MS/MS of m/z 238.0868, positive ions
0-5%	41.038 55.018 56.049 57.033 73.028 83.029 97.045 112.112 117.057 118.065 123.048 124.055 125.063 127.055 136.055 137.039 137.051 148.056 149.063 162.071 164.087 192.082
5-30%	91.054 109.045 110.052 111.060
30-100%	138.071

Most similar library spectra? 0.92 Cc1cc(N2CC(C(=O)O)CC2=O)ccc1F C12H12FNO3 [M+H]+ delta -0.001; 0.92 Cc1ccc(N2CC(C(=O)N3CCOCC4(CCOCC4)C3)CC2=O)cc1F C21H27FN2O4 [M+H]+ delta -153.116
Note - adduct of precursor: [M+H]+
Deduce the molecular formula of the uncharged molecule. C12H12FNO3
Parent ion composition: C12H13FNO3+
Marker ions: 109.045 = fluorobenzyl
Structure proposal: Cc1ccc(N2CC(C(=O)O)CC2=O)cc1F
Which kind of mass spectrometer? Orbitrap ID-X
Which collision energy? NCE 60
